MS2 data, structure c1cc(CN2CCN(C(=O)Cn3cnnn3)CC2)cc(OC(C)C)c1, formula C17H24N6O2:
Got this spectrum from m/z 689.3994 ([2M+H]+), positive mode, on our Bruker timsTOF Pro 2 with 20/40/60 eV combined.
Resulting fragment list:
107.049|88 [C7H7O+] 149.096|248 [C10H13O+] 161.073|26 317.198|122 345.204|999 [C17H25N6O2+]
Ion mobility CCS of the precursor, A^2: 262.5
